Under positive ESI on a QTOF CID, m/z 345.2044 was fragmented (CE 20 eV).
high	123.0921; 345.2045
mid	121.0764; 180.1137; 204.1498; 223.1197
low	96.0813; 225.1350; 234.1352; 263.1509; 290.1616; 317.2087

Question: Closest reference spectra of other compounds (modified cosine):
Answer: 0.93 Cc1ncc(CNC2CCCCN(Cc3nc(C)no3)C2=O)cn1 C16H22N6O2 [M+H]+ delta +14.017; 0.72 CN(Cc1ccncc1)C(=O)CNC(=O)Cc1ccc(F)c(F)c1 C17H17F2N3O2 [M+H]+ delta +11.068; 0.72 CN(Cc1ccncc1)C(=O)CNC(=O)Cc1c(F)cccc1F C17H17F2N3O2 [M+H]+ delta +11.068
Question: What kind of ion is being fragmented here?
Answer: [M+H]+
Question: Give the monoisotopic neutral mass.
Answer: 344.1961
Question: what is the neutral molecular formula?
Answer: C17H24N6O2
Question: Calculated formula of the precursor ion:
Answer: C17H25N6O2+
Question: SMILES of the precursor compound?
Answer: C(C)c1ncc(CNC2CCCCN(Cc3nc(C)no3)C2=O)cn1
Question: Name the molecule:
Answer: 3-{[(2-ethylpyrimidin-5-yl)methyl]amino}-1-[(3-methyl-1,2,4-oxadiazol-5-yl)methyl]azepan-2-one
